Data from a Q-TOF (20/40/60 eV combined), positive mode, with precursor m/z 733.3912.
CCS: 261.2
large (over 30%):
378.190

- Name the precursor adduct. [2M+Na]+
- Which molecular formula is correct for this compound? C19H25N5O2
- Which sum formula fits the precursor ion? C38H50N10NaO4+
